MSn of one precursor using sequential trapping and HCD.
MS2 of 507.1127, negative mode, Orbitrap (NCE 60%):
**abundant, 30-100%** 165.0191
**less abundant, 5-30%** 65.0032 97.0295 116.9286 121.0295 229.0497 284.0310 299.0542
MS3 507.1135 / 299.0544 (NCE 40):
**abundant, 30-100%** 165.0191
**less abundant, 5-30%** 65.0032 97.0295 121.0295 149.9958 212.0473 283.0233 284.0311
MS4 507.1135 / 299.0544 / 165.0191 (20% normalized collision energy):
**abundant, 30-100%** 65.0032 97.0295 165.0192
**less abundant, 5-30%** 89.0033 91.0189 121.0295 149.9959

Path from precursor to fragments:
C23H23O13-, minus C7H12O7 gives C16H11O6-, minus C8H6O2 gives C8H5O4-
{"adduct": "[M+HCOO]-", "formula": "C22H22O11", "smiles": "COc1cc(O)c2c(=O)c(-c3ccc(O)cc3OC3OC(CO)C(O)C(O)C3O)coc2c1"}
